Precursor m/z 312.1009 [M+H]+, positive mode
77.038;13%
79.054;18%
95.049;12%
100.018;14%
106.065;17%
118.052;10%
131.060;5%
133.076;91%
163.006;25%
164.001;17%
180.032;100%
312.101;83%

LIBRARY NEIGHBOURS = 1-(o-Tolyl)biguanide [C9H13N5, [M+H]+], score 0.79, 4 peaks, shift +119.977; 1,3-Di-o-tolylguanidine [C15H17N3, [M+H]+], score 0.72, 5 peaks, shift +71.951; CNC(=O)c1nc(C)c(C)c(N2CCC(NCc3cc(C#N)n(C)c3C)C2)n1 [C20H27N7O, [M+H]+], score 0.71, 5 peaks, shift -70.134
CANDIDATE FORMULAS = C16H14ClN5 (-0.5 ppm), C16H13F4NO (+1.0 ppm), C13H15ClFN5O (-4.2 ppm); 23 CHNOPSFCl formulas within 5 ppm
FORMULA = C16H14ClN5
PRECURSOR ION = C16H15ClN5+
DIAGNOSTIC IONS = 77.038 = phenyl
SMILES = Clc1ccc2ncnc(N3C4CCC3c3cn[nH]c3C4)c2c1
INSTRUMENT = Orbitrap ID-X, MSn scans merged into one pseudo-MS2
COLLISION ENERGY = NCE 20/40/45/60 merged
